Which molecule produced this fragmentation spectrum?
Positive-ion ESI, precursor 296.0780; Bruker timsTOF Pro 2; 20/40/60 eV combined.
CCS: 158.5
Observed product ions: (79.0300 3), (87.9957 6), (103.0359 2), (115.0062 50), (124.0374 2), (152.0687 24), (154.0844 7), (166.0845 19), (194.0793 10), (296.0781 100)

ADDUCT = [M+H]+
FORMULA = C11H13ClF3N3O
GROUPS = amide; piperidine; pyrazole; trifluoromethyl; aryl chloride
SMILES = O=C(Cn1cc(Cl)cn1)N1CCCC(C(F)(F)F)C1
NAME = 2-(4-chloro-1H-pyrazol-1-yl)-1-[3-(trifluoromethyl)piperidin-1-yl]ethan-1-one
